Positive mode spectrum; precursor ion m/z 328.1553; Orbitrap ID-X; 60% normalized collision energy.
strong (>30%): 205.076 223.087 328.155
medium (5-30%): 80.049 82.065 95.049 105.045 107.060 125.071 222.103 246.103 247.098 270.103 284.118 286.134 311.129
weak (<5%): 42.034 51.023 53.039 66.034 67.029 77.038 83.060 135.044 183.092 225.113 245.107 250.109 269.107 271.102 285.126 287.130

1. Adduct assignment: [M+H]+
2. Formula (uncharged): C20H17N5
3. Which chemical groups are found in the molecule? aniline nitrogen; benzene ring; pyrimidine
4. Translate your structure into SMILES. Cc1cc(C)nc(Nc2nc(-c3ccccc3)c3ccccc3n2)n1
